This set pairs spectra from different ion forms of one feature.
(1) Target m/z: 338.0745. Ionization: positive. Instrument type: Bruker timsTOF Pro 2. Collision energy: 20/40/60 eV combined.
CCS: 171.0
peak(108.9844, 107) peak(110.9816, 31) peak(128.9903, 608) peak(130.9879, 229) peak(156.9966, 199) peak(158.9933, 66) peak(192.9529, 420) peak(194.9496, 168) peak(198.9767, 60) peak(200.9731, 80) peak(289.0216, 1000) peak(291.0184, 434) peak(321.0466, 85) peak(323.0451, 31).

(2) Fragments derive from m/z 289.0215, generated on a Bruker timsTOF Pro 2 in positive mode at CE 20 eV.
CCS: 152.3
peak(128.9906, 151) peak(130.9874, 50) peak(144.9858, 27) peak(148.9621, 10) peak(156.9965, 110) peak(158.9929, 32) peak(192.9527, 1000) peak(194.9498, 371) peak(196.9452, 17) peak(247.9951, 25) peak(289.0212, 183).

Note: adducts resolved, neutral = 320.0407 from 338.0745 as [M+NH4]+, 320.0404 from 289.0215 as [M+H-CH3OH]+.
Q: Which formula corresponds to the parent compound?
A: C12H14ClFN2O3S
Q: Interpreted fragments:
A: from the [M+NH4]+ precursor, 321.0466 C12H15ClFN2O3S+, 289.0216 C11H11ClFN2O2S+, 192.9529 C6H3ClFO2S+, 128.9903 C6H3ClF+, 108.9844 C6H2Cl+
Q: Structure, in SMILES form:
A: COCCN(CCC#N)S(=O)(=O)c1cccc(Cl)c1F
